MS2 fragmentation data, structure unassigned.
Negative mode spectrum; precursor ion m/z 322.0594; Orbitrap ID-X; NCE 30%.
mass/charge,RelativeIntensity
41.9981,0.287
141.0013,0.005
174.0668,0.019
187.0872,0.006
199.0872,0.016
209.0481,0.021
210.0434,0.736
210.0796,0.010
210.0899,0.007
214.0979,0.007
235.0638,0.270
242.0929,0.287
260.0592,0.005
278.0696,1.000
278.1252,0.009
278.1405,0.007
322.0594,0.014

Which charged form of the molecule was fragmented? [M-H]-. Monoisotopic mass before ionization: 323.0673. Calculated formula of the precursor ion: C14H13ClN3O4-. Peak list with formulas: 278.0696 C13H13ClN3O2-, 242.0929 C13H12N3O2-, 210.0434 C9H9ClN3O-. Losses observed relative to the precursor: CO2 (carbon dioxide) to 278.0696. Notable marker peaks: 41.9981 = cyanate. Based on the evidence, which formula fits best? C14H14ClN3O4. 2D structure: O=C1NCCN1c1cc(NC(=O)C2(C(=O)O)CC2)ccc1Cl.
